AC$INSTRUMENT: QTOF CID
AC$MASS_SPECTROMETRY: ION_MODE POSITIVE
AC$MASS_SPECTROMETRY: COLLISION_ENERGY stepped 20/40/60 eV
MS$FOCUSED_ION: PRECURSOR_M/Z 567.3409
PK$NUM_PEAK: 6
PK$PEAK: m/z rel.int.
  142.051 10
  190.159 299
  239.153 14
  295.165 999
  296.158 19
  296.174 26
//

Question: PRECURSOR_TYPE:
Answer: [2M+Na]+
Question: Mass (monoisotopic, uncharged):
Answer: 272.1749
Question: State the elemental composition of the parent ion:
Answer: C28H40N12Na+
Question: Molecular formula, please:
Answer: C14H20N6
Question: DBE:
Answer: 8
Question: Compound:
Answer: N-(cyclohexylmethyl)-N-cyclopropyl-[1,2,3,4]tetrazolo[1,5-b]pyridazin-6-amine
Question: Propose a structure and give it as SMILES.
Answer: c1cc(N(CC2CCCCC2)C2CC2)nn2nnnc12
